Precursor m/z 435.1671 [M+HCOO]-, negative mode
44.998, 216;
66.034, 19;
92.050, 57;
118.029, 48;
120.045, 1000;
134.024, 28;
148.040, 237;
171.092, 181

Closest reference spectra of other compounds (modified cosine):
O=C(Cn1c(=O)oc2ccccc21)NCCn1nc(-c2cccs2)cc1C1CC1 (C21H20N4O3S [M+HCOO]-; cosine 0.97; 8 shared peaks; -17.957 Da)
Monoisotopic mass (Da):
390.1692
State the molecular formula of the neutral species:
C22H22N4O3
Which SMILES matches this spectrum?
Cc1nn(CCNC(=O)Cn2c(=O)oc3ccccc32)c(C)c1-c1ccccc1
Instrument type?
Orbitrap ID-X
Which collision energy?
NCE 60%
